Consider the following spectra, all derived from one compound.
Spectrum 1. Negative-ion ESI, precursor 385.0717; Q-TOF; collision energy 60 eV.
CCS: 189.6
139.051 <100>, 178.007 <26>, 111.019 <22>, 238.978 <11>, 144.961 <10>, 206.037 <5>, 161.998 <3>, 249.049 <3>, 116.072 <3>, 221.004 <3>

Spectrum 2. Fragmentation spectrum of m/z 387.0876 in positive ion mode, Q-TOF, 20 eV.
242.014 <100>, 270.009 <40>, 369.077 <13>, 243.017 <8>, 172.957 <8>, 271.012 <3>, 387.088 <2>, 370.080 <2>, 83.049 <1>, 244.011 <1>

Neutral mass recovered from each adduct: 386.0790 from 385.0717 as [M-H]-; 386.0803 from 387.0876 as [M+H]+.
1. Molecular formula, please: C17H20Cl2N2O4
2. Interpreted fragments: from the [M-H]- precursor, 238.978 C10H5Cl2N2O-; 206.037 C11H9ClNO-; 178.007 C9H5ClNO-; 144.961 C6H3Cl2-; 139.051 C6H7N2O2-
3. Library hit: 2-({[1-(3,5-dichlorobenzoyl)pyrrolidin-2-yl]formamido}methyl)butanoic acid
4. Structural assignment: c1(C(=O)N2CCCC2C(=O)NCC(CC)C(=O)O)cc(Cl)cc(Cl)c1
